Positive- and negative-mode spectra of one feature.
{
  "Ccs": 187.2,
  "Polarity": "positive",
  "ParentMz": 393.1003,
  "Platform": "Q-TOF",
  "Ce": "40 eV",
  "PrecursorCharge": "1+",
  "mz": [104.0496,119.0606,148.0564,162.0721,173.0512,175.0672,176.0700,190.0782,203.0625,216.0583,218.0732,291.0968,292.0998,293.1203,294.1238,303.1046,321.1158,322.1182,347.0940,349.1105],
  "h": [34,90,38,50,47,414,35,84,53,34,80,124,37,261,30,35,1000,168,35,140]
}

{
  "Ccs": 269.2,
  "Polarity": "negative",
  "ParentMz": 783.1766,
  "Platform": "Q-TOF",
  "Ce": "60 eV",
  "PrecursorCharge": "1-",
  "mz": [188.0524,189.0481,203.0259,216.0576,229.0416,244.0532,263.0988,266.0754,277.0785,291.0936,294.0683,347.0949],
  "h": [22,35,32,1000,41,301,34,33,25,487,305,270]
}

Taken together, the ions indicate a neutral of 392.0930 from 393.1003 as [M+H]+, 392.0919 from 783.1766 as [2M-H]-.
1. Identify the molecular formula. C20H13FN4O4
2. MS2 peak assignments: from the [M+H]+ precursor, 349.1105 C19H14FN4O2+, 321.1158 C18H14FN4O+, 293.1203 C17H14FN4+, 162.0721 C10H9FN+, 148.0564 C9H7FN+
3. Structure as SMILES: O=C1CCC2(C(=O)O)N1c1ccc(F)cc1-c1nc(=O)c(-c3ccccc3)nn12
